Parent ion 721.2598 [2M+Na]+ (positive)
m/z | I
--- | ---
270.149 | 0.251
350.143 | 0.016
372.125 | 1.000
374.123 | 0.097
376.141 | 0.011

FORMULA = C18H23NO4S
PRECURSOR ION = C36H46N2NaO8S2+
FRAGMENTS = 372.125 C18H23NNaO4S+
INSTRUMENT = Bruker timsTOF Pro 2
COLLISION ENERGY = 20/40/60 eV combined
CCS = 264.6
